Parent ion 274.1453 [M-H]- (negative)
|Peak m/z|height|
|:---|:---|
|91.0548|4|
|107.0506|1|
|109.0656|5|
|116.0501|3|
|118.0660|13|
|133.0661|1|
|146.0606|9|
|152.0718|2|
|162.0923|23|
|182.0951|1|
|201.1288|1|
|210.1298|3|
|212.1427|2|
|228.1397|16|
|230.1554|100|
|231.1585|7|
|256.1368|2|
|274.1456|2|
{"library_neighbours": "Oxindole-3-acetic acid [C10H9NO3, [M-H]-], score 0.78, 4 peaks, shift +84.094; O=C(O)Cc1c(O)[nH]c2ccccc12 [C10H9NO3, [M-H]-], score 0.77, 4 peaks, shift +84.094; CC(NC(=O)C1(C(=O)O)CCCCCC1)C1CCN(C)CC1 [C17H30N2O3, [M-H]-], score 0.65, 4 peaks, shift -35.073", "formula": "C16H21NO3", "smiles": "Cc1cccc(CNC(=O)C2CCCC(C(=O)O)C2)c1", "instrument": "Bruker timsTOF Pro 2", "collision_energy": "40 eV", "ccs": "166.9"}
